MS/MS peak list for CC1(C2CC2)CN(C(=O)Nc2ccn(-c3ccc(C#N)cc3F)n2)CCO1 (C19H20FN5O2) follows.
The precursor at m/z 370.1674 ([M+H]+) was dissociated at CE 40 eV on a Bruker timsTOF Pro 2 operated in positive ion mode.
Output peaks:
data = {70.0658: (5, "C4H8N+"), 79.0552: 15, 81.0708: (20, "C6H9+"), 82.0662: (17, "C5H8N+"), 94.0659: 8, 96.0815: (17, "C6H10N+"), 97.0890: (19, "C6H11N+"), 98.0970: (15, "C6H12N+"), 108.0810: (6, "C7H10N+"), 109.0889: 6, 122.0971: 5, 124.1127: (13, "C8H14N+"), 140.1077: (5, "C8H14NO+"), 142.1231: (100, "C8H16NO+"), 203.0734: (15, "C10H8FN4+"), 227.0734: (5, "C12H8FN4+"), 229.0527: (95, "C11H6FN4O+"), 272.0947: (5, "C13H11FN5O+")}
Collision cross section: 196.3
